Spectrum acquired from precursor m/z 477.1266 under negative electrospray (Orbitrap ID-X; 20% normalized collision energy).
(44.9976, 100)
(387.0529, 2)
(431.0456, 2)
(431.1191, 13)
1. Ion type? [M+HCOO]-
2. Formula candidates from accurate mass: C13H27ClFN6O3PS (+2.0 ppm), C22H25ClN2O3S (+2.2 ppm), C22H25ClF4S (-4.1 ppm), C15H25ClF3N4O3P (-4.8 ppm); 122 CHNOPSFCl formulas within 5 ppm
3. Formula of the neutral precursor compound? C22H25ClN2O3S
4. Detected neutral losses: CH2O2 (formic acid from the adduct) to 431.1191
5. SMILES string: CS(=O)(=O)N(Cc1ccccc1Cl)c1ccc(C(=O)NC2CC3CCC2C3)cc1
